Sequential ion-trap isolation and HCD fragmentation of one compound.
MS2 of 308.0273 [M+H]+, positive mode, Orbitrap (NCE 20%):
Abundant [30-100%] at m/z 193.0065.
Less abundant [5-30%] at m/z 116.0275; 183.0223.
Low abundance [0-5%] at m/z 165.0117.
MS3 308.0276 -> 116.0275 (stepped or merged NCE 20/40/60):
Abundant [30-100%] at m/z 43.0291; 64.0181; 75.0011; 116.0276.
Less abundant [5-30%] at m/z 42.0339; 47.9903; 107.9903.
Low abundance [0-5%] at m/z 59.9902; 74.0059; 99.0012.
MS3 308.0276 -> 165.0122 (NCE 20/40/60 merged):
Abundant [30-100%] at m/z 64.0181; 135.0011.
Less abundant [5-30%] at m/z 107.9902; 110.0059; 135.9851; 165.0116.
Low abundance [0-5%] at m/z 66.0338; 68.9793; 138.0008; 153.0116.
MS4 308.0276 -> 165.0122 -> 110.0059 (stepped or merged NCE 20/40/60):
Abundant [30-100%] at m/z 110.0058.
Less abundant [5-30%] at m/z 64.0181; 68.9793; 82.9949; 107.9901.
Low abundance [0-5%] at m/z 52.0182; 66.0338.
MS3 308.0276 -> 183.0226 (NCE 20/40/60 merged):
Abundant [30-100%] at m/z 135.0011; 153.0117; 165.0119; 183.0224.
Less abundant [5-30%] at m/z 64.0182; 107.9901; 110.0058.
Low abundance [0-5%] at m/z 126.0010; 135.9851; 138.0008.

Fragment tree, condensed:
C11H10N5O2S2+ -(C8H4N2O2S)-> C3H6N3S+
C11H10N5O2S2+ -(C4H5N3OS)-> C7H5N2OS+ -(C2HNO)-> C5H4NS+
- Determine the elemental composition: C11H9N5O2S2
- Enter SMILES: Cc1nnc(NC(=O)Cn2cnc3sccc3c2=O)s1
